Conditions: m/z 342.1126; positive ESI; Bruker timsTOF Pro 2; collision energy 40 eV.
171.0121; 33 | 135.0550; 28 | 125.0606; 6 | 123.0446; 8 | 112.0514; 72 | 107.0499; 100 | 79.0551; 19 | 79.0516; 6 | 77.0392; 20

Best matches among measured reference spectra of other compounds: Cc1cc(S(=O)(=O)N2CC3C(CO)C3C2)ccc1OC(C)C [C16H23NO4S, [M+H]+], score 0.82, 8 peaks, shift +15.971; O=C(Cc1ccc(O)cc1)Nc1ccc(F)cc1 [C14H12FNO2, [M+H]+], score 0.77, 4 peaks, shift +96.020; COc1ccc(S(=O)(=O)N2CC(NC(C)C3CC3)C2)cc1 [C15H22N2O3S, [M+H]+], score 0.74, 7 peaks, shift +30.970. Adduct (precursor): [M+H]+. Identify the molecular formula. C14H19N3O5S. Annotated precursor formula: C14H20N3O5S+. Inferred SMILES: Cc1cc(S(=O)(=O)NCCc2nc(=O)o[nH]2)ccc1OC(C)C.
